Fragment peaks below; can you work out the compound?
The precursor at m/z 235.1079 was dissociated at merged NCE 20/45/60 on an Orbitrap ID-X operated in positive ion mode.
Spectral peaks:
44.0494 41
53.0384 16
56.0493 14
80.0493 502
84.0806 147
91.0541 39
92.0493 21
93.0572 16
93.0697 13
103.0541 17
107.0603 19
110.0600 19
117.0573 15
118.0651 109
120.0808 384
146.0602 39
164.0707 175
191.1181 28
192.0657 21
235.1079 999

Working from [M+H]+: M = 235.1079 - 1.0073 = 234.1006 Da.
We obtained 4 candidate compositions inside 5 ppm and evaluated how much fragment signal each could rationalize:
C12H14N2O3 +0.8 ppm, 100%
C10H16F2N2S +1.7 ppm, 75%
C9H15FN2O4 -4.1 ppm, 47%
m/z 164.0707 -> C9H10NO2+ (from C12H14N2O3); no match within C10H16F2N2S.
Fragment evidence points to C12H14N2O3; deviation +0.8 ppm, 7 rings plus double bonds.
Fragment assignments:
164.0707 C9H10NO2+, loss of C3H5NO
120.0808 C8H10N+, loss of C4H5NO3
118.0651 C8H8N+, loss of C4H7NO3
84.0806 C5H10N+, loss of C7H5NO3
80.0493 C5H6N+, loss of C7H9NO3
Bond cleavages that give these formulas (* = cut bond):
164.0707 *CC(C(=O)O)C(*)c1cccnc1
80.0493 *c1cccnc1
Our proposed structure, CCN1C(=O)CC(C(=O)O)C1c1cccnc1, matches the formula C12H14N2O3.
